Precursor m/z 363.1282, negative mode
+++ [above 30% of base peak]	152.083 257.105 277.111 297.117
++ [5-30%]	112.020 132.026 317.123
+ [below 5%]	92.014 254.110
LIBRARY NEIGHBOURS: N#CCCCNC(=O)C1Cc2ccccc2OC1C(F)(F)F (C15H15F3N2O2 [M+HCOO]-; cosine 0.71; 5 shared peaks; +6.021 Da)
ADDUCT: [M+HCOO]-
FORMULA: C13H17F3N4O2
NEUTRAL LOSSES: CH2O2 (formic acid from the adduct) to 317.123
SMILES: COCc1nc(C)cc(N2CC(C(N)=O)C(C(F)(F)F)C2)n1
NAME: (3S,4S)-1-[2-(methoxymethyl)-6-methylpyrimidin-4-yl]-4-(trifluoromethyl)pyrrolidine-3-carboxamide
INSTRUMENT: Bruker timsTOF Pro 2
COLLISION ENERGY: 20 eV
CCS: 182.0
